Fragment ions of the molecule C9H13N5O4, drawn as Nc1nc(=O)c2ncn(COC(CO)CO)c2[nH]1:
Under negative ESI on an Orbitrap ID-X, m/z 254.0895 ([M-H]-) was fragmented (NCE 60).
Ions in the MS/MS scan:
[133.0153]=999 <C5HN4O->
[92.0250]=678
[119.0360]=497 <C5H3N4->
[126.0306]=284
[108.0200]=261
[65.0140]=254
[150.0420]=241 <C5H4N5O->
[66.0093]=212
[107.0359]=116 <C4H3N4->
[41.0141]=112
[41.9981]=104 <CNO->
[67.0297]=101
[106.0281]=86 <C4H2N4->
[65.9981]=71
[120.0200]=57 <C5H2N3O->
[59.0133]=41 <C2H3O2->
